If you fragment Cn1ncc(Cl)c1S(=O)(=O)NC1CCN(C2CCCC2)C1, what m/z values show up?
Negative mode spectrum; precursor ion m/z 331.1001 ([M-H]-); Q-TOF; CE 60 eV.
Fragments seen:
63.9642	22	O2S-
72.9742	595
77.9680	36
87.9966	999
115.0080	263
130.0171	27
193.9786	42	C4H5ClN3O2S-
